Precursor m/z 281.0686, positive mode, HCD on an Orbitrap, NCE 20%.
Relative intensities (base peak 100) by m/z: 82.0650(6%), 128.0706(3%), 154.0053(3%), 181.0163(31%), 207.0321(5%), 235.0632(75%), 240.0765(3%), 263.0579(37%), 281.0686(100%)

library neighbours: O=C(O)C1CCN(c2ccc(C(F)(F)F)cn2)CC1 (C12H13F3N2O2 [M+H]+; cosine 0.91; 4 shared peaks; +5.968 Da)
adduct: [M+H]+
candidate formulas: C13H13ClN2O3 (-0.5 ppm), C8H14Cl2N6O (+2.5 ppm), C7H14F2O9 (+2.6 ppm), C12H5FN8 (-2.8 ppm), C11H17FO3S2 (+3.6 ppm); 23 CHNOPSFCl formulas within 5 ppm
formula: C13H13ClN2O3
fragments: 263.0579 C13H12ClN2O2+, 235.0632 C12H12ClN2O+, 181.0163 C8H6ClN2O+
rdbe: 8
smiles: o1nc(N2CCC(C(=O)O)CC2)c2cc(Cl)ccc12
